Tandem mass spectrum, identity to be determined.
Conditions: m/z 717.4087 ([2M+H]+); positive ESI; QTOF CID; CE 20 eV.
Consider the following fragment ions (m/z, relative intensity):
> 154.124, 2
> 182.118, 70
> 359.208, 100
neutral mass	358.2005
precursor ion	C38H53N8O6+
fragments	359.208 C19H27N4O3+; 182.118 C10H16NO2+
formula	C19H26N4O3
groups	amide, urea, benzene ring, pyrrolidine
smiles	CC(C)(C)C(=O)N1CCCC1C(=O)Nc1cccc(N2CCNC2=O)c1
